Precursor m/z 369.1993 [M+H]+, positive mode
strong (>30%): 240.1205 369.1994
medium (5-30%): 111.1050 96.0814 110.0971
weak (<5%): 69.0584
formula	C19H26F2N2O3
fragments	240.1205 C13H16F2NO+, 111.1050 C7H13N+, 96.0814 C6H10N+
groups	amide, tertiary amine, benzene ring, piperidine, aryl fluoride
smiles	CC(C(=O)NCC1CCCO1)N1CCC(Oc2ccc(F)cc2F)CC1
name	2-[4-(2,4-difluorophenoxy)piperidin-1-yl]-N-[(oxolan-2-yl)methyl]propanamide
instrument	Bruker timsTOF Pro 2
collision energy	20/40/60 eV combined
ccs	192.6
